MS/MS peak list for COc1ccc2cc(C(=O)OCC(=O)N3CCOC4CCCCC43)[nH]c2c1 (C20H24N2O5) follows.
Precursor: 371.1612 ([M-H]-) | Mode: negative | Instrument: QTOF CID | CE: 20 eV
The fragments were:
Tall (> 30 %): 202.0510 / 371.1614 / 230.0456. Medium (5–30 %): 190.0511 / 146.0618 / 343.1661. Short (≤ 5 %): 186.0549 / 174.0555.
CCS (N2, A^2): 190.9
